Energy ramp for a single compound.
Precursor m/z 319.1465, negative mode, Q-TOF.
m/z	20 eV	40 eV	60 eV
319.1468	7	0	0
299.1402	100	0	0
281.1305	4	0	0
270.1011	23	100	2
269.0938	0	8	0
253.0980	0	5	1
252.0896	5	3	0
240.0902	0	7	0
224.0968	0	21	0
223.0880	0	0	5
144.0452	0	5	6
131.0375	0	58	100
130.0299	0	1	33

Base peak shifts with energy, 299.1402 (C17H19N2O3-) first, then 131.0375 (C8H5NO-) at the top of the ramp.
1. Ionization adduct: [M-H]-
2. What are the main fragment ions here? 299.1402 C17H19N2O3-, 270.1011 C15H14N2O3-, 224.0968 C11H13FN2O2-, 131.0375 C8H5NO-, 130.0299 C8H4NO-
3. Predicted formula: C17H21FN2O3
4. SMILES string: CCOc1ccc2cc(C(=O)N3CCCC(F)(CO)C3)[nH]c2c1
